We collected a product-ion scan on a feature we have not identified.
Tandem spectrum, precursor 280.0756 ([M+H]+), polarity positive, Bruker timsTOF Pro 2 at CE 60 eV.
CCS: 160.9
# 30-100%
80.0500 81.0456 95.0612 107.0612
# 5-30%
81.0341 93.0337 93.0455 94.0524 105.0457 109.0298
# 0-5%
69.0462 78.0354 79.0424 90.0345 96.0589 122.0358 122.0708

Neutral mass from [M+H]+: 280.0756 - 1.0073 = 279.0683 Da.
formula_candidates=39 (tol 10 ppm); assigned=C12H13N3O3S; error=+2.0 ppm; rdbe=8
Fragments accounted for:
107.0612 C6H7N2+, loss of C6H7NO3S
95.0612 C5H7N2+, loss of C7H7NO3S
94.0524 C5H6N2+, loss of C7H8NO3S
93.0455 C5H5N2+, loss of C7H9NO3S
93.0337 C6H5O+, loss of C6H9N3O2S
81.0456 C4H5N2+, loss of C8H9NO3S
80.0500 C5H6N+, loss of C7H8N2O3S
Result: 2-{[3-(1H-pyrazol-3-yl)azetidin-1-yl]sulfonyl}phenol | C12H13N3O3S | O=S(=O)(c1ccccc1O)N1CC(c2cc[nH]n2)C1
